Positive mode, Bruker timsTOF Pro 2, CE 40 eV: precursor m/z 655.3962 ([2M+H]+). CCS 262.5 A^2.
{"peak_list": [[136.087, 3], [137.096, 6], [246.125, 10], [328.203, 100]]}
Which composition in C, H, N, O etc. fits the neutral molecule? C19H25N3O2. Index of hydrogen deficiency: 9. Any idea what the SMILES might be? c1cc(OC2CCCCC2)ccc1OCc1nnc2n1CCCC2. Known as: 3-{[4-(cyclohexyloxy)phenoxy]methyl}-5H,6H,7H,8H-[1,2,4]triazolo[4,3-a]pyridine.
